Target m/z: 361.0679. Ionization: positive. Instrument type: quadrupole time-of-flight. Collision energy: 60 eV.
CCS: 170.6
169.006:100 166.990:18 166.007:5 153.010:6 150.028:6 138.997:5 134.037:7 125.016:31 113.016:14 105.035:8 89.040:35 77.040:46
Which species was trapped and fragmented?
[M+H]+
What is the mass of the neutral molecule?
360.0601
Which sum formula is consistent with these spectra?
C14H12ClF3N4O2
Main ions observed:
169.006 C8H6ClO2+; 166.990 C8H4ClO2+; 150.028 C4H3F3N3+
rdbe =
9
SMILES:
O=C(O)c1cccc(Cl)c1CN1CCn2c(nnc2C(F)(F)F)C1
